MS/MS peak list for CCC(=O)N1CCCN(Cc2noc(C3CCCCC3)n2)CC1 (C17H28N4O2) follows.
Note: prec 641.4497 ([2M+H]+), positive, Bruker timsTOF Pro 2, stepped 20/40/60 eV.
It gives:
mzs: [321.229,303.217,305.233,247.156,122.095]
intensities: [100,21,9,6,6]
annotation: ["C17H29N4O2+","C17H27N4O+",null,"C13H19N4O+","C8H12N+"]
